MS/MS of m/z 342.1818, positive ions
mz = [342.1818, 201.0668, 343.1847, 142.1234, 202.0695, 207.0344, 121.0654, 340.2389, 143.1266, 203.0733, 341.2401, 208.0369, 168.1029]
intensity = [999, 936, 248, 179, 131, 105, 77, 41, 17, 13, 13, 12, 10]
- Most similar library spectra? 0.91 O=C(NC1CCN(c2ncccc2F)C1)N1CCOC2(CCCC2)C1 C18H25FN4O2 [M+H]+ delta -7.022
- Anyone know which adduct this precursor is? [M+H]+
- Monoisotopic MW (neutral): 341.1739
- Which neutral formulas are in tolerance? C11H25ClFN7O2 (+0.9 ppm), C19H23N3O3 (+1.7 ppm), C16H30ClF2NS (-3.0 ppm), C10H28N7O2PS (-5.2 ppm), C12H28FN5OS2 (+7.6 ppm); 40 CHNOPSFCl formulas within 10 ppm
- State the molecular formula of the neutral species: C19H23N3O3
- Assign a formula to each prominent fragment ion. 201.0668 C11H9N2O2+, 142.1234 C8H16NO+, 121.0654 C8H9O+
- Substructures: amide, methoxy, benzene ring, morpholine, pyrazole
- Proposed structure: COc1ccc(-c2n[nH]cc2C(=O)N2CCOC3CCCCC32)cc1
- MS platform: Bruker timsTOF Pro 2
- Collision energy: 20 eV
- CCS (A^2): 182.5
